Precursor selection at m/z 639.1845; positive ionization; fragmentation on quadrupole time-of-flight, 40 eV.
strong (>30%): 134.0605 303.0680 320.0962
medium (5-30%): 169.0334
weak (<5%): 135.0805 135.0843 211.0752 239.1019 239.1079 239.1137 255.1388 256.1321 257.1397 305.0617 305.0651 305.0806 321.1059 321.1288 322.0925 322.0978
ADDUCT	[2M+H]+
FORMULA	C16H17NO4S
FRAGMENTS	320.0962 C16H18NO4S+; 134.0605 C8H8NO+
RDBE	9
SMILES	CCOc1ccc(S(=O)(=O)Cc2cccc(C(N)=O)c2)cc1
